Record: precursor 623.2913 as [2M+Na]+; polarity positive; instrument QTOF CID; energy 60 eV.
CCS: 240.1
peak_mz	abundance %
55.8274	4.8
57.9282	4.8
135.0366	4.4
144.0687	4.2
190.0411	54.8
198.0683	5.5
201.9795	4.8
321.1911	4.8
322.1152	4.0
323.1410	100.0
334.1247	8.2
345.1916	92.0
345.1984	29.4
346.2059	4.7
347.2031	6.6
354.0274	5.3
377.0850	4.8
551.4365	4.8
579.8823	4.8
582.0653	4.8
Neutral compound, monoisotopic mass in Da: 300.1508
Proposed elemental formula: C14H24N2O3S
What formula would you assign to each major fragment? 135.0366 C4H9NO2S+
What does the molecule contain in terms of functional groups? sulfonamide, furan
Identify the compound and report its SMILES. C1(N(C)S(=O)(=O)N(C)Cc2ccc(C)o2)CCCCC1
Molecule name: [cyclohexyl(methyl)sulfamoyl](methyl)[(5-methylfuran-2-yl)methyl]amine
